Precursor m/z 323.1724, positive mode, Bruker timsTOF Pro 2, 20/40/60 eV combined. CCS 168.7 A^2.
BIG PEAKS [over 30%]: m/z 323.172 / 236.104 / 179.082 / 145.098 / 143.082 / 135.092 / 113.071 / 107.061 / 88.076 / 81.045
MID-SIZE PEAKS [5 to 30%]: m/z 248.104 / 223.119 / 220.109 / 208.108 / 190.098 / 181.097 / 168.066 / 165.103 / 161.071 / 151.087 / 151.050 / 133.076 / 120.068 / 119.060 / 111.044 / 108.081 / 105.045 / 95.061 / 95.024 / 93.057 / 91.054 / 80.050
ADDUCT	[M+H]+
CANDIDATE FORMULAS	C15H22N4O4 (+3.2 ppm), C12H26N4O4S (-7.3 ppm), C17H26ClF3 (-7.4 ppm); 28 CHNOPSFCl formulas within 10 ppm
FORMULA	C15H22N4O4
FRAGMENTS	179.082 C9H11N2O2+, 145.098 C6H13N2O2+, 143.082 C6H11N2O2+, 107.061 C6H7N2+, 81.045 C4H5N2+
GROUPS	amide, lactam, methoxy, pyrazole
NAME	3-(2-methoxyethyl)-1-[(2R,3R)-2-(1H-pyrazol-4-yl)oxane-3-carbonyl]imidazolidin-4-one
SMILES	COCCN1CN(C(=O)C2CCCOC2c2cn[nH]c2)CC1=O
